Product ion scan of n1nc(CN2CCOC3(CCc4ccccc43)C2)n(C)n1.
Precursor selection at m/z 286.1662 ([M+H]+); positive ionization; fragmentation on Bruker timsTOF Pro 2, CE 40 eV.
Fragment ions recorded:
> 74.061 = 2%
> 117.070 = 4%
> 127.055 = 8%
> 128.062 = 19%
> 129.071 = 100%
> 131.086 = 4%
> 156.081 = 5%
> 157.089 = 6%
> 158.097 = 9%
> 184.113 = 3%
> 202.123 = 44%
